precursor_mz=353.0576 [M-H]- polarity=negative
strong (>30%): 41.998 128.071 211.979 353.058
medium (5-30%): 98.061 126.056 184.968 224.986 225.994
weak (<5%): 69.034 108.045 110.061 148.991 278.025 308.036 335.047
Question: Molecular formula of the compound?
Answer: C15H16Cl2N4O2
Question: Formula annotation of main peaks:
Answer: 225.994 C9H6Cl2N3-, 211.979 C8H4Cl2N3-, 128.071 C6H10NO2-, 126.056 C6H8NO2-, 110.061 C6H8NO-, 98.061 C5H8NO-, 41.998 CNO-
Question: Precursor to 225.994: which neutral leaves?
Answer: C6H9NO2
Question: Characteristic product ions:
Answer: 41.998 = cyanate
Question: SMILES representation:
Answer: NC(=O)C1(CNc2cnc3cc(Cl)c(Cl)cc3n2)CCOCC1
Question: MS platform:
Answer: Orbitrap ID-X, MSn scans merged into one pseudo-MS2
Question: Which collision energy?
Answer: NCE 20/40/45/60 merged
